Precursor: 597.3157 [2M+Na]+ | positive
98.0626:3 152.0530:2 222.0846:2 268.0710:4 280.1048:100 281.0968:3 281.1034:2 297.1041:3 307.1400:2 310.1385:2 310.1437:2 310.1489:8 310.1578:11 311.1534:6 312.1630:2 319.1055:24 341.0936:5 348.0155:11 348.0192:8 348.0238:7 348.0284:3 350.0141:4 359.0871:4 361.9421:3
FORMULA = C16H21N3O2
GROUPS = amide; nitrile; benzene ring
SMILES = CC(C)CC(NC(=O)c1ccc(C#N)cc1)C(=O)N(C)C
INSTRUMENT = Bruker timsTOF Pro 2
COLLISION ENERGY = 20/40/60 eV combined
